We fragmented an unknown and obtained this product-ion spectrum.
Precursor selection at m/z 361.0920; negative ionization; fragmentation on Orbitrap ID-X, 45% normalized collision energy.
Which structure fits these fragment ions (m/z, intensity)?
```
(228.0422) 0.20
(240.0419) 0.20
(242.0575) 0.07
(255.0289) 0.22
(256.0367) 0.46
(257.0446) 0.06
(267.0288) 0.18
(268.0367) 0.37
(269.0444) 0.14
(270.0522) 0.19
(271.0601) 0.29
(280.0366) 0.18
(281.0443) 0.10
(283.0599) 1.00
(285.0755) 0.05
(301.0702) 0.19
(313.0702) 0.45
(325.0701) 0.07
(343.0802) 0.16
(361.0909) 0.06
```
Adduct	[M-H]-
Neutral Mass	362.1002
Precursor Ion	C18H17O8-
Fragments	313.0702 C17H13O6-, 283.0599 C16H11O5-, 271.0601 C15H11O5-, 268.0367 C15H8O5-, 256.0367 C14H8O5-, 255.0289 C14H7O5-, 240.0419 C14H8O4-, 228.0422 C13H8O4-
Formula	C18H18O8
Rdbe	10
Class	Benzopyrans / 1-benzopyrans
Np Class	Polyketides > Xanthones > Methyl xanthones
Groups	phenol; alcohol; methoxy; benzene ring
Smiles	COc1cc(O)c(C(CO)C(O)CO)c2oc3cccc(O)c3c(=O)c12
Name	Secosterigmatocystin
Reported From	Bipolaris sorokiniana, Aspergillus nidulans
